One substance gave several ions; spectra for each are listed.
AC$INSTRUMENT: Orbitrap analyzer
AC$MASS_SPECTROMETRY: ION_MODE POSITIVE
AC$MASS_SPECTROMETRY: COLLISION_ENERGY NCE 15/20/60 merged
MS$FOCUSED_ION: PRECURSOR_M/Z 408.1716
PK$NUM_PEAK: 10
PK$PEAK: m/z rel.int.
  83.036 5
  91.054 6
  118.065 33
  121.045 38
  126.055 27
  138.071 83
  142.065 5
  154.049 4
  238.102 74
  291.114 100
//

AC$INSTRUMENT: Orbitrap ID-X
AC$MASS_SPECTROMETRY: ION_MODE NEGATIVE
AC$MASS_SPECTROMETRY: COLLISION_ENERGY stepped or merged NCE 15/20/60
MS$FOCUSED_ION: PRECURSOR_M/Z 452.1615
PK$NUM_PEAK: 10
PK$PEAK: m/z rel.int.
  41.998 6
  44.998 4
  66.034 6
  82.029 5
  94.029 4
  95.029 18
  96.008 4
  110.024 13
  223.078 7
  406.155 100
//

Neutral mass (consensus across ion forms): 407.1643 from 408.1716 as [M+H]+; 407.1633 from 452.1615 as [M+HCOO]-
1. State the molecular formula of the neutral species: C23H22FN3O3
2. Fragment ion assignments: from the [M+H]+ precursor, 291.114 C15H16FN2O3+, 238.102 C16H13FN+, 138.071 C8H9FN+, 121.045 C8H6F+, 118.065 C8H8N+
3. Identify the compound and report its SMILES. COc1cc(CCC(=O)NCC(c2ccc(F)cc2)c2c[nH]c3ccccc23)on1
